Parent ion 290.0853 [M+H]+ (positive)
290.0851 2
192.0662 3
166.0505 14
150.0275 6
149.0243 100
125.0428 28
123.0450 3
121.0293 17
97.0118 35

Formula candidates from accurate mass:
C15H15NO3S (+2.6 ppm), C9H17F2NO5S (-5.3 ppm), C14H18Cl2FN (-7.0 ppm), C9H15ClF3N3O2 (-8.5 ppm), C8H16FNO9 (-10.0 ppm); 36 CHNOPSFCl formulas within 10 ppm
Determine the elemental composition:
C15H15NO3S
Peak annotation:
166.0505 C8H8NO3+; 149.0243 C8H5O3+; 125.0428 C7H9S+; 121.0293 C7H5O2+; 97.0118 C5H5S+
What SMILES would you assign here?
CC(Cc1cccs1)NC(=O)c1ccc2c(c1)OCO2
Instrument:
Bruker timsTOF Pro 2
CE:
20/40/60 eV combined
Collision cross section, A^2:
163.3
